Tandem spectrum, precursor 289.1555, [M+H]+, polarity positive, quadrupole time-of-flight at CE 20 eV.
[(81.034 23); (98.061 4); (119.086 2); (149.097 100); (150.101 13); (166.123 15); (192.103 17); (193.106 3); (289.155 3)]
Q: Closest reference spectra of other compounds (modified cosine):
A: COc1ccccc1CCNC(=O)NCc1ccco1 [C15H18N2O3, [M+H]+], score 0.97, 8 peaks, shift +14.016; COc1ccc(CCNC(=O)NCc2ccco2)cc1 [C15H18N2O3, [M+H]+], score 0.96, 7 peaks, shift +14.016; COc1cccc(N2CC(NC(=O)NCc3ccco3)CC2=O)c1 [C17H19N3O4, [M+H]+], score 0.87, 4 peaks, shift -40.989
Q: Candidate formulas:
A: C16H20N2O3 (+2.9 ppm), C14H17FN6 (-5.7 ppm), C11H20F4N2O2 (+7.4 ppm); 21 CHNOPSFCl formulas within 10 ppm
Q: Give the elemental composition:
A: C16H20N2O3
Q: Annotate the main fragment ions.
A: 192.103 C11H14NO2+, 166.123 C10H16NO+, 149.097 C10H13O+, 98.061 C5H8NO+, 81.034 C5H5O+
Q: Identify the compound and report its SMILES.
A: COc1ccc(C)cc1CCNC(=O)NCc1ccco1
